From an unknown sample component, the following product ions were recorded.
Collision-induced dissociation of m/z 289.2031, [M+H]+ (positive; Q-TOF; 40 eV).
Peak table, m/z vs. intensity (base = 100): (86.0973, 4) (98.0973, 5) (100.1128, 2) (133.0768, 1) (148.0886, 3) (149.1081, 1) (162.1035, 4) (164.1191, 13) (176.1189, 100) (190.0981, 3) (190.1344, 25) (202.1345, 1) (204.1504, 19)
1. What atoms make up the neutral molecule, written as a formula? C16H24N4O
2. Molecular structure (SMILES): CCCN1CCCN(c2ncc3c(n2)CCCC3)CC1=O
